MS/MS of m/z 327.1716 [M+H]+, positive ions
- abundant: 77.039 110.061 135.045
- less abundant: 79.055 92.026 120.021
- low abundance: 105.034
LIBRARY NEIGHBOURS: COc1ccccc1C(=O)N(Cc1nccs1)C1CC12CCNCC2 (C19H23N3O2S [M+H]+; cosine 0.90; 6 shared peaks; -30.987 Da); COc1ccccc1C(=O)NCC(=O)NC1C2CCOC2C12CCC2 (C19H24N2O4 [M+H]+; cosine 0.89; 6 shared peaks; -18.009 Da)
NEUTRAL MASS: 326.1630
FORMULA: C19H22N2O3
PRECURSOR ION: C19H23N2O3+
SMILES: COc1ccccc1C(=O)N1CCC(Oc2ccncc2C)CC1
INSTRUMENT: Bruker timsTOF Pro 2
COLLISION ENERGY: 60 eV
CCS: 187.7
